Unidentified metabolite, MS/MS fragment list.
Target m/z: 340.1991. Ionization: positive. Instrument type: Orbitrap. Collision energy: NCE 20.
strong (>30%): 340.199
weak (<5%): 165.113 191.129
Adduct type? [M+H]+. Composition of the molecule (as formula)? C16H21N9. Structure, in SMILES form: Cc1nnc2ccc(N3CCN(c4cc(N(C)C)ncn4)CC3)nn12.
